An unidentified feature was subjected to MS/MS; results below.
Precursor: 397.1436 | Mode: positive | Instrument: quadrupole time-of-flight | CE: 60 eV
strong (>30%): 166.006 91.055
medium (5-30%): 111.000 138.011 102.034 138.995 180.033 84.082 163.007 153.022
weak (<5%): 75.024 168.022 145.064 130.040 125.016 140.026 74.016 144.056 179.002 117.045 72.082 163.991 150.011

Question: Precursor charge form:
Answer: [M+H]+
Question: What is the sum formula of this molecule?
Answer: C21H21ClN4O2
Question: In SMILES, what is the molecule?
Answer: O=C(c1ccc(Cl)cc1NCc1noc(Cc2ccccc2)n1)N1CCCC1
Question: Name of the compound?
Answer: N-[(5-benzyl-1,2,4-oxadiazol-3-yl)methyl]-5-chloro-2-(pyrrolidine-1-carbonyl)aniline
